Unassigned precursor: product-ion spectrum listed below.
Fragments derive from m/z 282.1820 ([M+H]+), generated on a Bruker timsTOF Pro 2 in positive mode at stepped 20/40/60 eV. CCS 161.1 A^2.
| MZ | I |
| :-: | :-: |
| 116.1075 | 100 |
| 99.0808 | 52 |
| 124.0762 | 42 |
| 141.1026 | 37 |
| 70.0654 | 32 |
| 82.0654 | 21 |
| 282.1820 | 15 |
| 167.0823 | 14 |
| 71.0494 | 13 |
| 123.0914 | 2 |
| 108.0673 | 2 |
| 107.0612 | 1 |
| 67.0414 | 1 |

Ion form [M+H]+; neutral M computed as 282.1820 - 1.0073 = 281.1747.
For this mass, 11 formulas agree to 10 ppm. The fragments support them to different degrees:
C11H24FN3O4 -1.3 ppm, 62%
C14H23N3O3 +2.8 ppm, 99%
C9H24ClN7O +5.8 ppm, 66%
C8H24N7O2P +6.5 ppm, 81%
Going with C14H23N3O3 here - most fragments fit it, +2.8 ppm off, RDBE 5.
Which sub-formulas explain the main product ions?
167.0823 C8H11N2O2+, loss of C6H13NO
141.1026 C7H13N2O+, loss of C7H11NO2
124.0762 C7H10NO+, loss of C7H14N2O2
116.1075 C6H14NO+, loss of C8H10N2O2
99.0808 C6H11O+, loss of C8H13N3O2
82.0654 C5H8N+, loss of C9H16N2O3
71.0494 C4H7O+, loss of C10H17N3O2
70.0654 C4H8N+, loss of C10H16N2O3
Substructures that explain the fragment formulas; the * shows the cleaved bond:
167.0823 *C(=O)NCCc1c(C)noc1C
141.1026 *NCCc1c(C)noc1C
124.0762 *CCc1c(C)noc1C
116.1075 *NC1CC(OCC)C1
Pretty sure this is CCOC1CC(NC(=O)NCCc2c(C)noc2C)C1 - formula checks out as C14H23N3O3.
